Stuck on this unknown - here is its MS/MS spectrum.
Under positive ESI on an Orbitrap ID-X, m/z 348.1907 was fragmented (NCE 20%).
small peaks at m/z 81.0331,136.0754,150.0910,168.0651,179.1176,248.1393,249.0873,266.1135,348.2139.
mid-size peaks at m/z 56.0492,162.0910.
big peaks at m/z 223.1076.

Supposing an [M+H]+ ion, M works out to 348.1907 - 1.0073 = 347.1834 Da.
A 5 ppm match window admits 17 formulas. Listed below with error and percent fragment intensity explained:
C12H26N7O3P -0.1 ppm, 98%
C13H26ClN7O2 -0.7 ppm, 92%
C11H22FN9O3 +1.3 ppm, 97%
C16H27F2N3OS -2.5 ppm, 98%
C18H25N3O4 -3.1 ppm, 99%
Candidate C18H25N3O4 preferred (-3.1 ppm, RDBE 8); candidates such as C12H26N7O3P achieve the same coverage only with more heteroatom kinds.
Fragments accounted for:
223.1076 C11H15N2O3+, loss of C7H11NO
162.0910 C10H12NO+, loss of C8H14N2O3
136.0754 C8H10NO+, loss of C10H16N2O3
56.0492 C3H6N+, loss of C15H20N2O4
Portions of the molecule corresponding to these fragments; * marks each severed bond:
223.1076 *NCC1CN(c2ccc(OC)cc2)C(=O)O1
136.0754 *CN(*)c1ccc(OC)cc1
The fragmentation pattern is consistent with C1CCC(NC(=O)NCC2CN(c3ccc(OC)cc3)C(=O)O2)CC1, formula C18H25N3O4.
